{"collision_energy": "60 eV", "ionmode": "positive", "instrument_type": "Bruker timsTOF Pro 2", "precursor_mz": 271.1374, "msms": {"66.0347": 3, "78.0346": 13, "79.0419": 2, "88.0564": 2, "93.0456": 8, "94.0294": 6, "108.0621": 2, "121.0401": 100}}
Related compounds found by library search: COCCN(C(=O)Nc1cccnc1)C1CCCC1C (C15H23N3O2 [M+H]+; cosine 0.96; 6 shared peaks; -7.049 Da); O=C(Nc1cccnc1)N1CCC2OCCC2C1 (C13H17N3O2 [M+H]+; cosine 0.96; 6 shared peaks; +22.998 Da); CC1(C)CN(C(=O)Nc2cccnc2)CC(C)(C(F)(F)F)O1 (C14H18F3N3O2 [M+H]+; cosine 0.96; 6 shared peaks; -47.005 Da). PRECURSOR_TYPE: [M+H]+. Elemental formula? C12H16F2N4O. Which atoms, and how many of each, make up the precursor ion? C12H17F2N4O+. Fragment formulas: 121.0401 C6H5N2O+; 94.0294 C5H4NO+. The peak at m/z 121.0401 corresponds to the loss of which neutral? C6H12F2N2. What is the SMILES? O=C(Nc1cccnc1)N1CCN(CC(F)F)CC1. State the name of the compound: 4-(2,2-difluoroethyl)-N-(pyridin-3-yl)piperazine-1-carboxamide.
